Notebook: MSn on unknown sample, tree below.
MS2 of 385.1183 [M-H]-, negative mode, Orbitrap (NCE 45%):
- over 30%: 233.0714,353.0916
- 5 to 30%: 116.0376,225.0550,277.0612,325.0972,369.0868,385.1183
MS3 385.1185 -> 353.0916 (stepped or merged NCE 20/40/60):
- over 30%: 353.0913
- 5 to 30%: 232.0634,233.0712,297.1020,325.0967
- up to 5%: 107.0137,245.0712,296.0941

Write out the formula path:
C23H17N2O4- -(CH4O)-> C22H13N2O3-
What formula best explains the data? C23H18N2O4
Structure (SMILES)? COc1ccccc1-n1c(C=Cc2ccc(O)c(O)c2)nc2ccccc2c1=O
